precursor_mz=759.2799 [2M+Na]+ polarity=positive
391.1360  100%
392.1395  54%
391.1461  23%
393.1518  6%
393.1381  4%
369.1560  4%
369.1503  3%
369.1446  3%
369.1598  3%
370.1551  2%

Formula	C20H18F2N4O
Instrument	Bruker timsTOF Pro 2
Collision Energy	40 eV
Ccs	276.5
